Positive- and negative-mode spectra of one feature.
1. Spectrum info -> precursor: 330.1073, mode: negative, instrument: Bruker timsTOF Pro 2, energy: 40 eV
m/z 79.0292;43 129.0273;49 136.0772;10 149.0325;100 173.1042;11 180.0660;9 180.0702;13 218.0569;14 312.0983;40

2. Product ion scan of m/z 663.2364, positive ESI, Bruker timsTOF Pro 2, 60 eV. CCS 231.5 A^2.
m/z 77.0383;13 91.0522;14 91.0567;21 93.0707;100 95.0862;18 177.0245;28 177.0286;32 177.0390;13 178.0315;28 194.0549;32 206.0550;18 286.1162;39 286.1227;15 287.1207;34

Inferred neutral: 331.1146 from 330.1073 as [M-H]-; 331.1146 from 663.2364 as [2M+H]+
{"formula": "C14H16F3N3O3", "fragments": "from the [M-H]- precursor, 312.0983 C14H13F3N3O2-; 149.0325 C5H4F3N2-; 136.0772 C8H10NO-; 129.0273 C5H3F2N2-; 79.0292 C4H3N2-", "smiles": "C12CC(C(=O)O)CC1C(NC(=O)c1[nH]nc(C(F)(F)F)c1C)C2"}
